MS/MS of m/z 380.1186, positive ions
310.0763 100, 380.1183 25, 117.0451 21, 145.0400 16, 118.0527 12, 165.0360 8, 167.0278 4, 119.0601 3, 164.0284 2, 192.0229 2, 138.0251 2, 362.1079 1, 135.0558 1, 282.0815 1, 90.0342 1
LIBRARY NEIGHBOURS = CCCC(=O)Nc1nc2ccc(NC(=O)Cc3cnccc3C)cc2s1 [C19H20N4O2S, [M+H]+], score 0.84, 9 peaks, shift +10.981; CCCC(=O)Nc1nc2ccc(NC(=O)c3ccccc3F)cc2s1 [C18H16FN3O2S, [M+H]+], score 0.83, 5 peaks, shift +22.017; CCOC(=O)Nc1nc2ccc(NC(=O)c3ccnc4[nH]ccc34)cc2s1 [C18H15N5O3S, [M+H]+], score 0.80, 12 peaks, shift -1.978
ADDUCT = [M+H]+
FORMULA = C19H17N5O2S
FRAGMENTS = 310.0763 C15H12N5OS+; 145.0400 C8H5N2O+; 117.0451 C7H5N2+
RDBE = 14
SMILES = CCCC(=O)Nc1nc2ccc(NC(=O)c3ccnc4[nH]ccc34)cc2s1
INSTRUMENT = Bruker timsTOF Pro 2
COLLISION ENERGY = stepped 20/40/60 eV
CCS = 201.9
